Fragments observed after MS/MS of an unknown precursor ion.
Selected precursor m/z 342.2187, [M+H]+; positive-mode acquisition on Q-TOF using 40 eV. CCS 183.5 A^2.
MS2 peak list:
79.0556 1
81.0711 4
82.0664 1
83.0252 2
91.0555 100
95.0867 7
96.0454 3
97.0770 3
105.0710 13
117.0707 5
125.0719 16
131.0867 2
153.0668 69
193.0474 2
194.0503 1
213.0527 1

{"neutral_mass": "341.2103", "fragments": "153.0668 C7H9N2O2+, 125.0719 C6H9N2O+, 117.0707 C9H9+, 105.0710 C8H9+, 97.0770 C5H9N2+, 95.0867 C7H11+, 91.0555 C7H7+, 81.0711 C6H9+", "formula": "C20H27N3O2", "smiles": "Cc1noc(CCCC(=O)NC2CCCCC2Cc2ccccc2)n1"}
